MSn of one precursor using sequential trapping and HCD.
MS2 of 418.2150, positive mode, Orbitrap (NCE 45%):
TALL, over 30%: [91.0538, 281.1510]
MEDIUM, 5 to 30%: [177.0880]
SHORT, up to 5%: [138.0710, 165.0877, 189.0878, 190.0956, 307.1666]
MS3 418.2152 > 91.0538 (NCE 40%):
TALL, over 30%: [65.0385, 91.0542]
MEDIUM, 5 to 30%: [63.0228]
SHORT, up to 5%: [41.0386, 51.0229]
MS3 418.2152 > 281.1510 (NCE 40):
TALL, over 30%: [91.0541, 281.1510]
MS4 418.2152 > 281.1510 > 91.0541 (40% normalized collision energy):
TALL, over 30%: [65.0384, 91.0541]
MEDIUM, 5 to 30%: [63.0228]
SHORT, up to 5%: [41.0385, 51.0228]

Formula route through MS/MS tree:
C23H25FN7+ -(C16H18FN7)-> C7H7+
C23H25FN7+ -(C8H8FN)-> C15H17N6+ -(C8H10N6)-> C7H7+
Which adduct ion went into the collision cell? [M+H]+. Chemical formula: C23H24FN7. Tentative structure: Cn1ncc2c(NCc3ccccc3)nc(N3CCN(c4ccc(F)cc4)CC3)nc21.
